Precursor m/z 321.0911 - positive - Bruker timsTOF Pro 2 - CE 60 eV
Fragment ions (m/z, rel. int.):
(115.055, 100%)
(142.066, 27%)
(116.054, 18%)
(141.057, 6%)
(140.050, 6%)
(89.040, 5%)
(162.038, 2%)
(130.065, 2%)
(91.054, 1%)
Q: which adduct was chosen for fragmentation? [M+H]+. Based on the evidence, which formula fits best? C15H16N2O4S. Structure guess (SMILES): Cc1cnc2c(S(=O)(=O)NC3CC(C(=O)O)C3)cccc2c1.
